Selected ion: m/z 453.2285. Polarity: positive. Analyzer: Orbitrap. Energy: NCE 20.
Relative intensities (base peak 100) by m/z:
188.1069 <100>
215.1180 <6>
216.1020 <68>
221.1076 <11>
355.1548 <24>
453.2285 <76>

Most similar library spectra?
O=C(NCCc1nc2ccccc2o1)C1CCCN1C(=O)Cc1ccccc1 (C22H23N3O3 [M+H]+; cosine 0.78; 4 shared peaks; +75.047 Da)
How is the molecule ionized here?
[M+H]+
Formula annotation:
C28H28N4O2
For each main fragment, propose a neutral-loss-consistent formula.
355.1548 C22H19N4O+, 221.1076 C15H13N2+, 216.1020 C13H14NO2+, 215.1180 C13H15N2O+, 188.1069 C12H14NO+
Translate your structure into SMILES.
CC(C)C(C(=O)NC(Cc1ccccc1)c1nc2ccccc2[nH]1)N1Cc2ccccc2C1=O
